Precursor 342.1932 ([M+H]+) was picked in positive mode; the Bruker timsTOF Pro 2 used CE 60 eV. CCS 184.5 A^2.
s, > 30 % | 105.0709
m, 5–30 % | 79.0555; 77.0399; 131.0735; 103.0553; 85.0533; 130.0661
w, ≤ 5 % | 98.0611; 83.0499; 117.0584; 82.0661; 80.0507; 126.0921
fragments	105.0709 C8H9+; 79.0555 C6H7+; 77.0399 C6H5+
formula	C18H23N5O2
smiles	Cc1ccccc1Cc1nnn(CC(=O)N2CCOCC2C2CC2)n1
name	1-(3-cyclopropylmorpholin-4-yl)-2-{5-[(2-methylphenyl)methyl]-2H-1,2,3,4-tetrazol-2-yl}ethan-1-one
